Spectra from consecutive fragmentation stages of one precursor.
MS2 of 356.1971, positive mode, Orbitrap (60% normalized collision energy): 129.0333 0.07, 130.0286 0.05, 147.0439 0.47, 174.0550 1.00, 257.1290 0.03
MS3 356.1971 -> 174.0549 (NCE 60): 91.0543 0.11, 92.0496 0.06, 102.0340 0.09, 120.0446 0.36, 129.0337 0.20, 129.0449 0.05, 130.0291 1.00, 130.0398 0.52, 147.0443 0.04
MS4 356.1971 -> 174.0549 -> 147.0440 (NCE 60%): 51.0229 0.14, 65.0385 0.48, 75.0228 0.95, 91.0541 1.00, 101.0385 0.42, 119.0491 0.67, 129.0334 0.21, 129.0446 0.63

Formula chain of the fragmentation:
C20H26N3O3+ -(C10H18N2O)-> C10H8NO2+ -(CHN)-> C9H7O2+
Adduct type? [M+H]+. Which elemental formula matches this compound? C20H25N3O3. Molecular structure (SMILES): O=C1c2ccccc2C(=O)N1CCN1CCCC(N2CCCCC2=O)C1. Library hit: 2-(2-{2-oxo-[1,3'-bipiperidin]-1'-yl}ethyl)-2,3-dihydro-1H-isoindole-1,3-dione.
